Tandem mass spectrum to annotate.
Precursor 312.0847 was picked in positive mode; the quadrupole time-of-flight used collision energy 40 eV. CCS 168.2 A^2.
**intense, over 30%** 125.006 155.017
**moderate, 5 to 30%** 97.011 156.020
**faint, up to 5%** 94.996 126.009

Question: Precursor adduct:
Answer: [M+H]+
Question: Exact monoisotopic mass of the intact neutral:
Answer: 311.0762
Question: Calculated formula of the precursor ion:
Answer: C13H18N3O2S2+
Question: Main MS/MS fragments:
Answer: 155.017 C7H7O2S+; 125.006 C6H5OS+; 97.011 C5H5S+
Question: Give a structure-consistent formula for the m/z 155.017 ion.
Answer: C7H7O2S+
Question: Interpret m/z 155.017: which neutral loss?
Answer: C6H11N3S
Question: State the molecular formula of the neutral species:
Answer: C13H17N3O2S2
Question: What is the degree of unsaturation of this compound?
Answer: 7
Question: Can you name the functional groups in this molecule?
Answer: ester; methoxy; thioether; thiophene
Question: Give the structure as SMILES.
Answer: COC(=O)c1csc(CSc2nnc(C(C)(C)C)[nH]2)c1
